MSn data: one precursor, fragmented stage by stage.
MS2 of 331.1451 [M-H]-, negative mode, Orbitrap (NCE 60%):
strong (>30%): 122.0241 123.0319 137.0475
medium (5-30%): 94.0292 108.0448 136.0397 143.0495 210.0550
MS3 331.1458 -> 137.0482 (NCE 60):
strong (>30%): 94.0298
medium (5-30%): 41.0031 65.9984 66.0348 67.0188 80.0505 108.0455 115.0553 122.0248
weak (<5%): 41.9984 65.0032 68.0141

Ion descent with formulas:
C18H20FN2O3- -(C11H13FNO)-> C7H7NO2-
What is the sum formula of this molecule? C18H21FN2O3. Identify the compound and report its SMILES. Cc1cc(=O)c(OCc2ccccc2F)cn1CC(=O)NC(C)C.
